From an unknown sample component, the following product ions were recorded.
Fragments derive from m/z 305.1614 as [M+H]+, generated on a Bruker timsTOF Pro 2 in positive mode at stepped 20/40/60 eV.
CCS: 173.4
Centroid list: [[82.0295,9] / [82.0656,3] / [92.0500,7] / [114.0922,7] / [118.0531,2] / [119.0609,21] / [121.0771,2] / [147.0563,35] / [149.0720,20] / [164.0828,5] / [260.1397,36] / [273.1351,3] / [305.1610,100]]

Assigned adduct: [M+H]+. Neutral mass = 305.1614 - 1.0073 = 304.1541 Da.
21 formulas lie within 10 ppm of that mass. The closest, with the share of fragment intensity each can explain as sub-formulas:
C15H20N4O3 +1.9 ppm, 100%
C9H21N8O2P +5.3 ppm, 77%
C13H19F3N4O +10.0 ppm, 77%
Result: C15H20N4O3 explains the most MS/MS signal at +1.9 ppm, RDBE 8.
Fragments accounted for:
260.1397 C14H18N3O2+, loss of formamide (or NH3 + CO) (CH3NO)
164.0828 C8H10N3O+, loss of C7H11NO2
149.0720 C8H9N2O+, loss of C7H12N2O2
147.0563 C8H7N2O+, loss of C7H14N2O2
119.0609 C7H7N2+, loss of C8H14N2O3
114.0922 C6H12NO+, loss of C9H9N3O2
92.0500 C6H6N+, loss of C9H15N3O3
82.0656 C5H8N+, loss of C10H13N3O3
82.0295 C4H4NO+, loss of C11H17N3O2
Hence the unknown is COCC1(C(N)=O)CCCN1C(=O)c1cnc(C2CC2)nc1, corresponding to C15H20N4O3.
